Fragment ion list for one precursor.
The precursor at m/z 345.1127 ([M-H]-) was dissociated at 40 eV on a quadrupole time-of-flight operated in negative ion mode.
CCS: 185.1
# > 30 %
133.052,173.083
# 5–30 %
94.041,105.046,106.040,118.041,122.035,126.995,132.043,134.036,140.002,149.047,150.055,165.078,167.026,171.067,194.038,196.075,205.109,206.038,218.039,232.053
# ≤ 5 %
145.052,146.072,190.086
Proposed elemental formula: C17H19ClN4O2
Proposed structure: COC1CC(c2ncn[nH]2)N(CC2=Cc3cc(Cl)ccc3OC2)C1
